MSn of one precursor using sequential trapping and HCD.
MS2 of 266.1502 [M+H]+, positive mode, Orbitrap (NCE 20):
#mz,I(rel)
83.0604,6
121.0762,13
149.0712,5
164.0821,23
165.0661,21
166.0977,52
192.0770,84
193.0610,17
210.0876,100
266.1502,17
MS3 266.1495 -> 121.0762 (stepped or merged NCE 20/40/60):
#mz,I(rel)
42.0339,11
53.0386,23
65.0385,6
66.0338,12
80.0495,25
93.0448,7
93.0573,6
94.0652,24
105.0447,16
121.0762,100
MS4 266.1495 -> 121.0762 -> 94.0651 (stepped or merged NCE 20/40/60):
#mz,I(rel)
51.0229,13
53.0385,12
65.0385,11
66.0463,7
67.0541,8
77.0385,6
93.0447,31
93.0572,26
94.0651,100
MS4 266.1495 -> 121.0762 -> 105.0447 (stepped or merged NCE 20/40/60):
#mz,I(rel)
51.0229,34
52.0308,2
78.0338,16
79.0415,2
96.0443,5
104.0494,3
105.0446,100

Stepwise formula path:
C13H20N3O3+ -(C6H11NO3)-> C7H9N2+ -(CHN)-> C6H8N+
C13H20N3O3+ -(C6H11NO3)-> C7H9N2+ -(CH4)-> C6H5N2+
formula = C13H19N3O3
smiles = Cn1cc(C2C(C(=O)O)CC(=O)N2C(C)(C)C)cn1
name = 1-tert-butyl-2-(1-methyl-1H-pyrazol-4-yl)-5-oxopyrrolidine-3-carboxylic acid
